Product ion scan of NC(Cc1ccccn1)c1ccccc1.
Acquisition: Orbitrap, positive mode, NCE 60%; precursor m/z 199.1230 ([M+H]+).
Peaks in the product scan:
Intermediate, 5-30% | 78.034 [C5H4N+],79.054 [C6H7+],106.065 [C7H8N+],180.081,182.097 [C13H12N+]
Dominant, >30% | 94.065 [C6H8N+],167.073
